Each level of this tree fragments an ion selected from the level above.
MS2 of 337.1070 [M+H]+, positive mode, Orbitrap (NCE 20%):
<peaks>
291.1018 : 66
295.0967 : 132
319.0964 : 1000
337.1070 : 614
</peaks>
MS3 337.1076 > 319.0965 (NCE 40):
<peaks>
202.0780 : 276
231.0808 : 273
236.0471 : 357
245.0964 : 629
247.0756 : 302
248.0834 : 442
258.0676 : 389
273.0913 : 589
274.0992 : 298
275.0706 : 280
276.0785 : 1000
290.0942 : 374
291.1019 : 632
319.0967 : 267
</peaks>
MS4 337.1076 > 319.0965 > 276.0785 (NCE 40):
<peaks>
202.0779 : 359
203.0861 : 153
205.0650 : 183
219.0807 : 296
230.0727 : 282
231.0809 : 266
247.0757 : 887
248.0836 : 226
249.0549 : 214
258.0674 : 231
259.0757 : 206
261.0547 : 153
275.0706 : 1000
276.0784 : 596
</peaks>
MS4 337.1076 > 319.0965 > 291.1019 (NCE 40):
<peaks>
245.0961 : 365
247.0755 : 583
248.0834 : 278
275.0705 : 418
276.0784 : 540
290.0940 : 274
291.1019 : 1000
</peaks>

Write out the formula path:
C20H17O5+ -(H2O)-> C20H15O4+ -(C2H3O)-> C18H12O3+
C20H17O5+ -(H2O)-> C20H15O4+ -(CO)-> C19H15O3+
{"formula": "C20H16O5", "class": "Phenylpropanoids and polyketides / Angucyclines", "smiles": "COc1cccc2c1C(=O)c1ccc3c(c1C2=O)C(=O)CC(C)(O)C3", "name": "8-O-methyltetrangomycin", "reported_from": "Streptomyces tsusimaensis, Streptomyces mediolani, Streptomyces globisporus, Streptomyces capitiformicae, among others"}
